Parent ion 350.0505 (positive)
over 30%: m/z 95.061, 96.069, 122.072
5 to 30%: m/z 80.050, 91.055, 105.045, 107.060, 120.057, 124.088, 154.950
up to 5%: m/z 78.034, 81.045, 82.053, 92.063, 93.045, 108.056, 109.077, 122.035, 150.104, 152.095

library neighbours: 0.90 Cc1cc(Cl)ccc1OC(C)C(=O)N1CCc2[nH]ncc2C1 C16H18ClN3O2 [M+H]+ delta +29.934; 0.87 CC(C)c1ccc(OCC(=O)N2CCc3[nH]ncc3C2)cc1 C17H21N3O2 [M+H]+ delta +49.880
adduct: [M+H]+
formula: C15H16BrN3O2
groups: amide; benzene ring; pyrazole; aryl bromide
smiles: CC(Oc1cccc(Br)c1)C(=O)N1CCc2[nH]ncc2C1
name: 2-(3-bromophenoxy)-1-{1H,4H,5H,6H,7H-pyrazolo[4,3-c]pyridin-5-yl}propan-1-one
instrument: Bruker timsTOF Pro 2
collision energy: 60 eV
ccs: 165.2
